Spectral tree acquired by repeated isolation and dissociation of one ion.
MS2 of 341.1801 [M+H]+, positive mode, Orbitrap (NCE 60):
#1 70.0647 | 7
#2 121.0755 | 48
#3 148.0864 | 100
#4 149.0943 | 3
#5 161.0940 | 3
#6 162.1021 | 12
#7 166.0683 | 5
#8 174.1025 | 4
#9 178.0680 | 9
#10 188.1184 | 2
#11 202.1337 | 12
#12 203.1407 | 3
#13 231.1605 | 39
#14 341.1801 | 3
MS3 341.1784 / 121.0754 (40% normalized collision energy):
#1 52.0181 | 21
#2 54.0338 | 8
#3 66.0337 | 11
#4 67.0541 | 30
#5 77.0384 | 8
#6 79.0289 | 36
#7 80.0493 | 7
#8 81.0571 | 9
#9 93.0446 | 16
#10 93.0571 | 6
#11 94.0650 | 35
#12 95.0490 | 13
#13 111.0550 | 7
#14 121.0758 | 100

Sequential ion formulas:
C19H25N4S+, minus C12H16N2S gives C7H9N2+
1. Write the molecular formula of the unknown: C19H24N4S
2. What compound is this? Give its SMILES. c1nc(C2CC2)cc(N2CCC(N3CCc4sccc4C3)CC2)n1
